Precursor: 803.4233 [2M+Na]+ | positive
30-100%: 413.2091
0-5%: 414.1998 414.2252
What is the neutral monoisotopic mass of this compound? 390.2168
Molecular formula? C22H26N6O
What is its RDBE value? 13
Instrument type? Bruker timsTOF Pro 2
Energy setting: 20 eV
Collision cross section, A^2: 282.8
